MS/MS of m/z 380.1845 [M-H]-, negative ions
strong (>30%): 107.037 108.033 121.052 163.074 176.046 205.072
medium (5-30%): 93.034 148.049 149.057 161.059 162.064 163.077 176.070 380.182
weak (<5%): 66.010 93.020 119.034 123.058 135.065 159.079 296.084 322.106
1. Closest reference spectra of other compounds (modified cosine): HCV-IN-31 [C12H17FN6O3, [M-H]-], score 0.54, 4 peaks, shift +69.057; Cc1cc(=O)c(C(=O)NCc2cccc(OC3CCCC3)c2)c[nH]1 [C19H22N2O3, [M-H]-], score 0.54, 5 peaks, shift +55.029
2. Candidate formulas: C21H26F3NO2 (+0.6 ppm), C19H23N7O2 (+1.2 ppm), C17H36NO2PS2 (-1.9 ppm), C11H27N9O4S (+2.9 ppm), C13H25F2N7O4 (-4.8 ppm); 58 CHNOPSFCl formulas within 10 ppm
3. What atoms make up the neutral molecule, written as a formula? C19H23N7O2
4. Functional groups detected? amide, methoxy, benzene ring
5. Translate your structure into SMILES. c1cccc(C2(CNC(=O)c3nc(C)n(-c4nnc[nH]4)n3)CCCC2)c1OC
6. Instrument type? Bruker timsTOF Pro 2
7. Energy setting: 40 eV
8. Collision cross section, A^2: 195.6
